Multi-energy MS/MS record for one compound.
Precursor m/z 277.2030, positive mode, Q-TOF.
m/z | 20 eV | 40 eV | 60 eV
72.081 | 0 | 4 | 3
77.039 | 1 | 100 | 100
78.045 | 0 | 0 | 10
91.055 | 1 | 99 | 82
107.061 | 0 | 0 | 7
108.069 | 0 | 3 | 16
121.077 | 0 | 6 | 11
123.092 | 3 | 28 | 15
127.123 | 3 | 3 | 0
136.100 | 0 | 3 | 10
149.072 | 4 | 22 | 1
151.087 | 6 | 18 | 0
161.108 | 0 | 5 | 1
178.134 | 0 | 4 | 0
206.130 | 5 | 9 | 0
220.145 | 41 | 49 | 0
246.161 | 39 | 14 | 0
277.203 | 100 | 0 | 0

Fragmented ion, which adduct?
[M+H]+
Product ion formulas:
246.161 C14H20N3O+; 220.145 C12H18N3O+; 151.087 C8H11N2O+; 149.072 C8H9N2O+; 136.100 C8H12N2+; 123.092 C7H11N2+; 121.077 C7H9N2+; 108.069 C6H8N2+
State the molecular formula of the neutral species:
C15H24N4O
Molecular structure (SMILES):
CCc1cc(C(=O)N2CC(C)N(C)C(C)C2)c(C)nn1
